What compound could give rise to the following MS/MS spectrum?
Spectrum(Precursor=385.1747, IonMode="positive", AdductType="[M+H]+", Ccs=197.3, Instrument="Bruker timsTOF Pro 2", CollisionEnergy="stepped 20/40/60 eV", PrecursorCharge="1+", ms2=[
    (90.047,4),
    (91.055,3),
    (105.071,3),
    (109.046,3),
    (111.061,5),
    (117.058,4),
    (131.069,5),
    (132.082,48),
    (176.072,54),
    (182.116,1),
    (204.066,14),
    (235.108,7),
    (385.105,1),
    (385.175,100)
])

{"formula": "C19H23F3N2O3", "smiles": "C(=O)(Cc1ccc(N2CCOC2=O)cc1)N(C)C1CCC(C(F)(F)F)CC1"}
